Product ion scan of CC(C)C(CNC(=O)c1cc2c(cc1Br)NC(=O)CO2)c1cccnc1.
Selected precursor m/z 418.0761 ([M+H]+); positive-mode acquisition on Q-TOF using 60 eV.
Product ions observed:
120.082(1.00)[C8H10N+] 132.082(0.49)[C9H10N+] 148.113(0.46)[C10H14N+] 253.946(0.31)[C9H5BrNO3+] 133.089(0.24)[C9H11N+] 92.050(0.22)[C6H6N+] 106.066(0.21)[C7H8N+] 225.951(0.16)[C8H5BrNO2+] 149.048(0.07)[C8H7NO2+] 118.066(0.06)[C8H8N+] 117.058(0.04)[C8H7N+] 120.045(0.03)[C7H6NO+] 78.035(0.03)[C5H4N+] 94.065(0.02)[C6H8N+] 239.083(0.02)[C14H11N2O2+] 223.936(0.02)[C8H3BrNO2+]
CCS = 192.8
